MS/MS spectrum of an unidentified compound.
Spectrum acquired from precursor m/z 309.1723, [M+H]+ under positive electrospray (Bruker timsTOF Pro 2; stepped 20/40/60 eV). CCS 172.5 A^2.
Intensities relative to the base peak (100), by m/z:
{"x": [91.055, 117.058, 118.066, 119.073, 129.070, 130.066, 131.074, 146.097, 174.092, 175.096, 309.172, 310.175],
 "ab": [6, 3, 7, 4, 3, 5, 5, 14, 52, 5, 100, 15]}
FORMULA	C18H20N4O
SMILES	O=C1CCCN1c1cccc(CNc2ccnc(C3CC3)n2)c1
